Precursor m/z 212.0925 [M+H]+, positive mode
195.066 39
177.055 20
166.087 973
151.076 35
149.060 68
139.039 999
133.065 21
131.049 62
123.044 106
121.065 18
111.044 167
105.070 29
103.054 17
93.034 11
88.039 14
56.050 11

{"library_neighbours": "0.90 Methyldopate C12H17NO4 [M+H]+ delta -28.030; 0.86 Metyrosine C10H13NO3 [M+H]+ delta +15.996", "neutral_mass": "211.0845", "formula": "C10H13NO4", "class": "Phenylpropanoids and polyketides > Phenylpropanoic acids", "smiles": "CC(N)(Cc1ccc(O)c(O)c1)C(=O)O", "name": "methyldopa", "instrument": "Orbitrap ID-X", "collision_energy": "NCE 30"}
